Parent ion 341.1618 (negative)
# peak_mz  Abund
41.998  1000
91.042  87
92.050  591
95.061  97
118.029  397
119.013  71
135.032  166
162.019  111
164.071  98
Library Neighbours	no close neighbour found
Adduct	[M-H]-
Formula	C18H22N4O3
Precursor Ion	C18H21N4O3-
Fragments	118.029 C7H4NO-; 92.050 C6H6N-; 41.998 CNO-
Smiles	CCOC(=O)c1ccc(NC(=O)N2CCC(c3cnn(C)c3)C2)cc1
Instrument	Orbitrap ID-X
Collision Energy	60% (normalized)
